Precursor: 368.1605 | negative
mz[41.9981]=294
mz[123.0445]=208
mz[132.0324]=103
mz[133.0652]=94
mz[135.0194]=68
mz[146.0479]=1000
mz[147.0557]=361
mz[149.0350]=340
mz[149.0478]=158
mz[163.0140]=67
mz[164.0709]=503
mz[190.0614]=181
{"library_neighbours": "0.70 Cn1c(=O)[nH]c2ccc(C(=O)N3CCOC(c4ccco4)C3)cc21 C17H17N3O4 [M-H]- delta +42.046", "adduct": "[M-H]-", "formula": "C20H23N3O4", "precursor_ion": "C20H22N3O4-", "fragments": "147.0557 C8H7N2O-, 146.0479 C8H6N2O-, 41.9981 CNO-", "smiles": "c1(OC)cc(C(C)NC(=O)c2ccc3[nH]c(=O)n(C)c3c2)c(C)cc1OC", "instrument": "Orbitrap ID-X", "collision_energy": "NCE 60%"}
